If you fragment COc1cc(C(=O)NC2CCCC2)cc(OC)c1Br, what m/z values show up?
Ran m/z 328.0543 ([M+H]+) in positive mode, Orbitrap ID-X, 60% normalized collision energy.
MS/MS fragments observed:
-----
242.9655:46 (C9H8BrO3+)
232.9812:34
216.9862:53 (C8H10BrO2+)
201.9624:943 (C7H7BrO2+)
172.9597:29 (C6H6BrO+)
171.9518:86 (C6H5BrO+)
165.0546:45 (C9H9O3+)
138.0672:1000 (C8H10O2+)
137.0595:36 (C8H9O2+)
109.0644:169 (C7H9O+)
108.0566:96 (C7H8O+)
95.0488:41 (C6H7O+)
94.0410:41 (C6H6O+)
78.0460:39
69.0695:164 (C5H9+)
44.0129:30 (CH2NO+)
-----
